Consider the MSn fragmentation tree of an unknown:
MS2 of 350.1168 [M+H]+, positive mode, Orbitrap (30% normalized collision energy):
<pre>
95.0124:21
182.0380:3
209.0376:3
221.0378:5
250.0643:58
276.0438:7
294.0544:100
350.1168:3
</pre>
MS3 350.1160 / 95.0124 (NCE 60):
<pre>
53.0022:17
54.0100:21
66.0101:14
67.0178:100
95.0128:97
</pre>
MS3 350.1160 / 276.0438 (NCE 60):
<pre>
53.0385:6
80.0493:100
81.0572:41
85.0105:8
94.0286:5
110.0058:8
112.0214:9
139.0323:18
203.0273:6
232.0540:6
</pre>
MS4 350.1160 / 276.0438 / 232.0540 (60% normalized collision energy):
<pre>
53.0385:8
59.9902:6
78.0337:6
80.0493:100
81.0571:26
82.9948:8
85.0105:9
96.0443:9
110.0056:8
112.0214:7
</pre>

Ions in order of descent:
C16H20N3O4S+, minus C11H17N3O2S gives C5H3O2+
C16H20N3O4S+, minus C4H10O gives C12H10N3O3S+, minus CO2 gives C11H10N3OS+
- Composition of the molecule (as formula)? C16H19N3O4S
- Any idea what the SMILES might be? CC(C)(C)OC(=O)N1CCc2nc(NC(=O)c3ccoc3)sc2C1
